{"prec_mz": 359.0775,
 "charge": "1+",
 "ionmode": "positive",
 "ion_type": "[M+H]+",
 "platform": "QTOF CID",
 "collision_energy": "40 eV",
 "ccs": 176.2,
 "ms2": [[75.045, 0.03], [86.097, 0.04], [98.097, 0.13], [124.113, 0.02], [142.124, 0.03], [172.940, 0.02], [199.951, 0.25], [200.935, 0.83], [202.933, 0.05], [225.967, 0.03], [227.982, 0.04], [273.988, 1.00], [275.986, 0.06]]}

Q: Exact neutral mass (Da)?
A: 358.0692
Q: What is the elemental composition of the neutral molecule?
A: C15H20BrFN2O2
Q: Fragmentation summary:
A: 273.988 C10H10BrFNO2+; 227.982 C9H8BrFN+; 225.967 C9H6BrFN+; 200.935 C7H3BrFO+; 199.951 C7H4BrFN+; 98.097 C6H12N+; 86.097 C5H12N+
Q: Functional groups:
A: amide, alcohol, tertiary amine, benzene ring, piperidine, aryl fluoride, aryl bromide
Q: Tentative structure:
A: O=C(NC(CO)CN1CCCCC1)c1cc(Br)ccc1F
